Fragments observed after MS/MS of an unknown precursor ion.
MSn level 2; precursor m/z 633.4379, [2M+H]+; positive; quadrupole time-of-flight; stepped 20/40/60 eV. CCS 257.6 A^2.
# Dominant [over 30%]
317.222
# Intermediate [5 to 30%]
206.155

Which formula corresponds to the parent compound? C19H28N2O2. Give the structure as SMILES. NC1CCCC1C(=O)N1CCC(OCCCc2ccccc2)C1.
